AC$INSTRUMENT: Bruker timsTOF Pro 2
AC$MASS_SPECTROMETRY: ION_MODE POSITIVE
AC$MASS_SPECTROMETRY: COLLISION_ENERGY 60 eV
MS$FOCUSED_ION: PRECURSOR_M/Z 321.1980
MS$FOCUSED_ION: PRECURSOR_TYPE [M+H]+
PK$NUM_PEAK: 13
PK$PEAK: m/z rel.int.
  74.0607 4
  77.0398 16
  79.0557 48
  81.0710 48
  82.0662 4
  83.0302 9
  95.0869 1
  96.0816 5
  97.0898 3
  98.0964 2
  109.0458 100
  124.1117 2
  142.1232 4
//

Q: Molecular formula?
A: C18H25FN2O2
Q: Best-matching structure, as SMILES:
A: CC(CNC(=O)N1CCOCC2(CCC2)C1)c1ccc(F)cc1
Q: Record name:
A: N-[2-(4-fluorophenyl)propyl]-6-oxa-9-azaspiro[3.6]decane-9-carboxamide
